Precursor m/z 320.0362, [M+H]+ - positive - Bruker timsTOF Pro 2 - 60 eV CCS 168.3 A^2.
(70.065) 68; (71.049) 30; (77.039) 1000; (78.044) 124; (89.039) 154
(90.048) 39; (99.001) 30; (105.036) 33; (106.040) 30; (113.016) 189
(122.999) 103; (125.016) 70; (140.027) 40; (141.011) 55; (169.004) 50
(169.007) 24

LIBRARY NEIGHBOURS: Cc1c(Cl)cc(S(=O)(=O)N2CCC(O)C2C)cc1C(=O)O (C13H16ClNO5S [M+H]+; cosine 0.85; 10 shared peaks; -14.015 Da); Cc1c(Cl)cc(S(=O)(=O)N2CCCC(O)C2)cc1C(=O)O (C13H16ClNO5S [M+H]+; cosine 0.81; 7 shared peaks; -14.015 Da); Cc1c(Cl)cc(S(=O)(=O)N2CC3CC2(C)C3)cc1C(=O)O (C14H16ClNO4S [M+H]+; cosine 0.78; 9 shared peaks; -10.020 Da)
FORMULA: C12H14ClNO5S
GROUPS: carboxylic acid; alcohol; sulfonamide; benzene ring; aryl chloride
SMILES: Cc1c(Cl)cc(S(=O)(=O)N2CCC2CO)cc1C(=O)O
NAME: 3-chloro-5-{[2-(hydroxymethyl)azetidin-1-yl]sulfonyl}-2-methylbenzoic acid
